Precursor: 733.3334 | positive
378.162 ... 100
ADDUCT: [2M+Na]+
NEUTRAL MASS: 355.1718
FORMULA: C20H25N3OS
FRAGMENTS: 378.162 C20H25N3NaOS+
INSTRUMENT: Bruker timsTOF Pro 2
COLLISION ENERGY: stepped 20/40/60 eV
CCS: 275.7
